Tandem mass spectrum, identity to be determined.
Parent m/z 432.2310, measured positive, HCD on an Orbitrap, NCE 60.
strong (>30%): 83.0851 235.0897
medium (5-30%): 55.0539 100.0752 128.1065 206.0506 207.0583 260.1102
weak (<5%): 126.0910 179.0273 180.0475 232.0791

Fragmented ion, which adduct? [M+H]+. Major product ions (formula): 235.0897 C12H15N2OS+, 207.0583 C10H11N2OS+, 83.0851 C6H11+. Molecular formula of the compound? C23H33N3O3S. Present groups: amide; tertiary amine; benzene ring; morpholine; thiazole. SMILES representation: CCOc1cccc2sc(N(CCCN3CCOCC3)C(=O)C3CCCCC3)nc12.
